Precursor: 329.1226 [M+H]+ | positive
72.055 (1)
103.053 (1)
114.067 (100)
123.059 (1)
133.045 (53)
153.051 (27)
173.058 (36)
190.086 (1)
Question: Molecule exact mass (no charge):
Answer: 328.1147
Question: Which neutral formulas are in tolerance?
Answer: C14H15F3N4O2 (+1.9 ppm), C18H23Cl2F (-2.3 ppm), C11H22ClFN4O2S (+5.2 ppm), C11H24N2O5S2 (+8.1 ppm), C13H17FN4O5 (-9.1 ppm); 60 CHNOPSFCl formulas within 10 ppm
Question: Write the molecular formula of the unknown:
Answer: C14H15F3N4O2
Question: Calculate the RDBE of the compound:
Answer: 8
Question: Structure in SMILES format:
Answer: Cc1nc(CNC(=O)NCc2ccccc2CC(F)(F)F)no1
Question: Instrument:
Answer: Bruker timsTOF Pro 2
Question: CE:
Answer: 20/40/60 eV combined
Question: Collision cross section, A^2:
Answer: 167.8
